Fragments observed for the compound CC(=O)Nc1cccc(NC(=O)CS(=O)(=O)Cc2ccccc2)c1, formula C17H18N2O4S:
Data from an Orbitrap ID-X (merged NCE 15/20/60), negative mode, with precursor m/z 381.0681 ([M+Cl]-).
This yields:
63.962:30 77.977:2 79.957:4 103.957:5 133.040:30 169.032:3 175.050:100 195.011:2 345.090:80
